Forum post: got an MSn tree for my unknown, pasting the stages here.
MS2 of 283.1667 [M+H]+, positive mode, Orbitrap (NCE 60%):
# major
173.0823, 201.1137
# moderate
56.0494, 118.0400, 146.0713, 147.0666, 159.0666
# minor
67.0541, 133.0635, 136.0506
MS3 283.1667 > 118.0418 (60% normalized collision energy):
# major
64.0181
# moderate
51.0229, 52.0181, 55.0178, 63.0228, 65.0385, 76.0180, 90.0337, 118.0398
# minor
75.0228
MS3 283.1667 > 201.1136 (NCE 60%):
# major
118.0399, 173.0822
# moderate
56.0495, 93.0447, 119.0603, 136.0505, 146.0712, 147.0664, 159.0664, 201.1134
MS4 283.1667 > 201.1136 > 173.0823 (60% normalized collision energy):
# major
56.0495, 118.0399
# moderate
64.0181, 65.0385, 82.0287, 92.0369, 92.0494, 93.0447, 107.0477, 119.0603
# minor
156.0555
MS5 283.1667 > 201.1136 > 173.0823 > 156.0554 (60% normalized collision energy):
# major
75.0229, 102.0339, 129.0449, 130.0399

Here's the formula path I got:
C15H19N6+ -(C4H6N2)-> C11H13N4+ -(C2H4)-> C9H9N4+ -(H3N)-> C9H6N3+
Formula: C15H18N6
Smiles: Cc1cnn(C2CCCN(c3ncnc4[nH]ccc34)C2)c1
